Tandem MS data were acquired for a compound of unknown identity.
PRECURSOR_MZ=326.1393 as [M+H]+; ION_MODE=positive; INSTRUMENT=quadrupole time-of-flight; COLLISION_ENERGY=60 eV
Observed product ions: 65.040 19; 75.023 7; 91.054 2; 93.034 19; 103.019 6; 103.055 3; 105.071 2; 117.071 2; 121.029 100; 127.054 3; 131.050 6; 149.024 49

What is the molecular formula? C19H19NO4
Substructures: carboxylic acid, amide, methoxy, benzene ring
What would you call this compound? 3-(6-methoxy-2,3,4,5-tetrahydro-1H-3-benzazepine-3-carbonyl)benzoic acid
Write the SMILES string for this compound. COc1cccc2c1CCN(C(=O)c1cccc(C(=O)O)c1)CC2
